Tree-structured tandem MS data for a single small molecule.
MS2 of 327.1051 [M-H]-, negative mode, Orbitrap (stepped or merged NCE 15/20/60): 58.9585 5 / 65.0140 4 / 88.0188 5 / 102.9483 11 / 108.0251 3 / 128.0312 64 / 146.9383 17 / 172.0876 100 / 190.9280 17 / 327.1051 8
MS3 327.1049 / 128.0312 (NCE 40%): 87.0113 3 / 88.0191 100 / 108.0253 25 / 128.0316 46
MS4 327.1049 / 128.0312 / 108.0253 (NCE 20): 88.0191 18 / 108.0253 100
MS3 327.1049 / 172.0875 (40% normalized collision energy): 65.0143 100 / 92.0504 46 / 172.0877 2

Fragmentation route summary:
C17H13F2N4O-, minus C11H9N3O gives C6H4F2N-, minus FH gives C6H3FN-
C17H13F2N4O-, minus C7H3F2NO gives C10H10N3-
1. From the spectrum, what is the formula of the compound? C17H14F2N4O
2. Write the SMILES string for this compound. Cc1cc(NC(=O)Nc2ccc(F)c(F)c2)n(-c2ccccc2)n1
